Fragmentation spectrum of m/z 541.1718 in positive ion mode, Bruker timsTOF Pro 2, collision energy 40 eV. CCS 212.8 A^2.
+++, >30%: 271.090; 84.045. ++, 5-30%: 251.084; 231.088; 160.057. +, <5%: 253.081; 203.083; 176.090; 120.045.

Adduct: [2M+H]+
Formula: C12H12F2N2O3
Smiles: O=C1CCC(C(=O)Nc2ccc(OC(F)F)cc2)N1
Name: N-[4-(difluoromethoxy)phenyl]-5-oxopyrrolidine-2-carboxamide
